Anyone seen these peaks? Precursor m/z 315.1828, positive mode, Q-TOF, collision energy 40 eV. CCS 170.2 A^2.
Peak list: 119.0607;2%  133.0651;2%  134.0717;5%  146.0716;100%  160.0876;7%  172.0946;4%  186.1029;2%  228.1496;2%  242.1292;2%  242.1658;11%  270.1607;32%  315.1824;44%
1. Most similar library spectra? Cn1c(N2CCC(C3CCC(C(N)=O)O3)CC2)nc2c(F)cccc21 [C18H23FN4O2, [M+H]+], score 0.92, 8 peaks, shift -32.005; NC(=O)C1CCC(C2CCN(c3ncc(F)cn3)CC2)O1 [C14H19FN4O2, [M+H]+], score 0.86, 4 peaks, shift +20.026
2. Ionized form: [M+H]+
3. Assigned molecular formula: C17H22N4O2
4. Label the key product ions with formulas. 270.1607 C16H20N3O+; 242.1658 C15H20N3+; 160.0876 C9H10N3+; 146.0716 C8H8N3+; 134.0717 C7H8N3+
5. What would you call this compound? (2R,5S)-5-[1-(1H-1,3-benzodiazol-2-yl)piperidin-4-yl]oxolane-2-carboxamide
6. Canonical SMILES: NC(=O)C1CCC(C2CCN(c3nc4ccccc4[nH]3)CC2)O1
